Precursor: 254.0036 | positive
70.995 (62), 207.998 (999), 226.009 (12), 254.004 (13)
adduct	[M+H]+
neutral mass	252.9964
formula	C11H8ClNO2S
fragments	207.998 C10H7ClNS+
groups	carboxylic acid; benzene ring; thiazole; aryl chloride
smiles	O=C(O)Cc1csc(-c2cccc(Cl)c2)n1
instrument	Orbitrap ID-X
collision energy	NCE 30%
